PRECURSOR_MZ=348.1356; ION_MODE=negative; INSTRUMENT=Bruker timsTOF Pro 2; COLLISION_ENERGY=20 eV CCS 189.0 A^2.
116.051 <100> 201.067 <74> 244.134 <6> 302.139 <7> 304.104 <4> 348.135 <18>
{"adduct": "[M-H]-", "formula": "C20H19N3O3", "fragments": "201.067 C11H9N2O2-, 116.051 C8H6N-", "smiles": "COC(=O)c1cc(C(=O)Nc2c(C)cccc2C)n(-c2ccccc2)n1"}
